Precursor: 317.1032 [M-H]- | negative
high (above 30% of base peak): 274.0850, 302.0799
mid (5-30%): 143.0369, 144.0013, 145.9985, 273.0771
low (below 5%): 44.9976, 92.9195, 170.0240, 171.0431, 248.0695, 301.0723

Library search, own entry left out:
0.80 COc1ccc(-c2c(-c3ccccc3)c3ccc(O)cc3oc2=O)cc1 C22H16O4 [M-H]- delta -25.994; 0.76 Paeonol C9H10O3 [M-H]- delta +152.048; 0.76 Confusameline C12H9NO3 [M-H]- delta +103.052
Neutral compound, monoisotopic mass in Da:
318.1117
Anyone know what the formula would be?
C18H14N4O2
Which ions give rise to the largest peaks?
302.0799 C17H10N4O2-, 273.0771 C16H9N4O-
2D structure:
COc1cccc(-c2cc(=O)n3[nH]c(-c4ccccc4)nc3n2)c1
MS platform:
Orbitrap ID-X
Collision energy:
60% (normalized)
